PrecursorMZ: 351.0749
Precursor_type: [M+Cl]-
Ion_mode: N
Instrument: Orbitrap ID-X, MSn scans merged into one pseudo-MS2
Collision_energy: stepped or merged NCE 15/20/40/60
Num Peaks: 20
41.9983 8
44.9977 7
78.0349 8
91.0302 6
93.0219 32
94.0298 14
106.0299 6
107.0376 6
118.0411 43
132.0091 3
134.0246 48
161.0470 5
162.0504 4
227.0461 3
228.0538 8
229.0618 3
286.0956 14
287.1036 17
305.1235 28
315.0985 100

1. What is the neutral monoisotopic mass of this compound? 316.1059
2. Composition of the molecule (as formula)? C16H16N2O5
3. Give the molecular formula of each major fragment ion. 315.0985 C16H15N2O5-, 287.1036 C15H15N2O4-, 286.0956 C15H14N2O4-, 134.0246 C7H4NO2-, 94.0298 C5H4NO-
4. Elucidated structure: COCCOc1cc(C(=O)Nc2ccc3c(c2)OCO3)ccn1
